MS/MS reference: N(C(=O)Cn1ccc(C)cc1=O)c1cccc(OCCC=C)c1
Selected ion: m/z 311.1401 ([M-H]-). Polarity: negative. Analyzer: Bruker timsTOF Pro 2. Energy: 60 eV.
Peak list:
91.020 35
92.050 111
93.022 39
107.038 108
108.046 999
134.024 186
Ion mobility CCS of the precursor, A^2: 185.0
